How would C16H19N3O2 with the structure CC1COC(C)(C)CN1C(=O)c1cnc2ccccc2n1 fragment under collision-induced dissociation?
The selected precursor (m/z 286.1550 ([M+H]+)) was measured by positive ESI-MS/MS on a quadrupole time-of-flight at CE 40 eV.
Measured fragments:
dominant [above 30% of base peak]: 129.045 / 131.061 | intermediate [5-30%]: 102.034 / 112.113 / 156.056 / 173.108 / 210.103 | minor [below 5%]: 70.065 / 86.060 / 104.050 / 128.108 / 158.084
CCS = 165.6
